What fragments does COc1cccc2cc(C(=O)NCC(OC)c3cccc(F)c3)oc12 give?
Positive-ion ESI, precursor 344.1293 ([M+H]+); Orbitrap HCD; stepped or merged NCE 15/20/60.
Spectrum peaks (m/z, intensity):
intense, over 30%: m/z 175.039, 312.103
moderate, 5 to 30%: m/z 89.038, 91.054, 117.033, 119.049, 135.044
faint, up to 5%: m/z 344.129
